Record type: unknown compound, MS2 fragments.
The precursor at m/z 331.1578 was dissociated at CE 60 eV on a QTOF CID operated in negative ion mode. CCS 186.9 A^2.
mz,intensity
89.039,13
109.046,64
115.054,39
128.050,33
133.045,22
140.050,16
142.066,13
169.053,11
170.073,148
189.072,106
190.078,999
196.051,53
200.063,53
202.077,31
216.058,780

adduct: [M-H]-
neutral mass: 332.1649
precursor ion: C17H20FN4O2-
fragments: 216.058 C11H7FN3O-; 202.077 C11H9FN3-; 200.063 C11H7FN3-; 196.051 C11H6N3O-; 190.078 C10H9FN3-; 170.073 C10H8N3-; 109.046 C7H6F-
formula: C17H21FN4O2
rdbe: 9
groups: amide; methoxy; tertiary amine; benzene ring; pyrrolidine; pyrazole; aryl fluoride
smiles: COC1CC(C(=O)Nc2cc(-c3cc(C)ccc3F)n[nH]2)N(C)C1
